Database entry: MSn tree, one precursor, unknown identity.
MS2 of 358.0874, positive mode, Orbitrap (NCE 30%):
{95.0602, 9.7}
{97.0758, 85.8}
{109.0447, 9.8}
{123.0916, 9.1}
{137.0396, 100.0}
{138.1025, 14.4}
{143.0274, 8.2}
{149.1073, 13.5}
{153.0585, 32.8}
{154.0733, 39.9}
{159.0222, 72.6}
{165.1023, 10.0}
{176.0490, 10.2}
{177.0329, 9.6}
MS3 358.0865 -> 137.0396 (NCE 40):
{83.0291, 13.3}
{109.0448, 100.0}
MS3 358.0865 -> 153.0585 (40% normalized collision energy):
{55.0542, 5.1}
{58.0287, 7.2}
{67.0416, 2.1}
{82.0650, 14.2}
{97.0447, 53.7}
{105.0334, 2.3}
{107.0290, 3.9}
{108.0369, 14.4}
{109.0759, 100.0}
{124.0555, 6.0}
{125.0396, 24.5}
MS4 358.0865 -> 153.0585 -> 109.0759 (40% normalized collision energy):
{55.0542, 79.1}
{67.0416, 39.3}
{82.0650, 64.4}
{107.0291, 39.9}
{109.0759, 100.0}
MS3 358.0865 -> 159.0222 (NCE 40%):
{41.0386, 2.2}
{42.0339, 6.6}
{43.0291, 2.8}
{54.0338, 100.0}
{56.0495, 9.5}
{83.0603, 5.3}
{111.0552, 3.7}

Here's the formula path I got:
C14H17FN3O5S+ -(C6H11N3O4S)-> C8H6FO+
C14H17FN3O5S+ -(C9H10FNO3)-> C5H7N2O2S+
Which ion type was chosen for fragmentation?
[M+H]+
Best-fit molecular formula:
C14H16FN3O5S
What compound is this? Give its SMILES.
Cc1cnn(C)c1S(=O)(=O)NCC(Oc1ccc(F)cc1)C(=O)O
